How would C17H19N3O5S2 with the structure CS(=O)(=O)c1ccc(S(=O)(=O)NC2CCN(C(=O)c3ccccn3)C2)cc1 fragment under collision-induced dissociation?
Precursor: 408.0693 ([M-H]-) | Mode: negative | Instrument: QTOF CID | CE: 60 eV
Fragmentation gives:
+++ (30-100%)	155.004 [C6H5NO2S-],155.017 [C7H7O2S-],107.037 [C6H5NO-],171.012,237.091,91.043,139.994,170.029 [C7H8NO2S-]
